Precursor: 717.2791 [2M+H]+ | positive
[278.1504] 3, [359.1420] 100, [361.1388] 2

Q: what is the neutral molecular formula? C19H22N2O3S. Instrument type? Bruker timsTOF Pro 2. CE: 40 eV. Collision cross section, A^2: 256.9.
